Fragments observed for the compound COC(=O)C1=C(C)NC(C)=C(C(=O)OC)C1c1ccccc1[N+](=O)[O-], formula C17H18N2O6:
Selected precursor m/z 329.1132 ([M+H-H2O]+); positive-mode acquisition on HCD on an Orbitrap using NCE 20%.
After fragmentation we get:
- x=284.0918; i=100
- x=270.0998; i=60
- x=329.1133; i=45
- x=268.0966; i=36
- x=254.1049; i=16
- x=253.0972; i=10
- x=238.0735; i=2
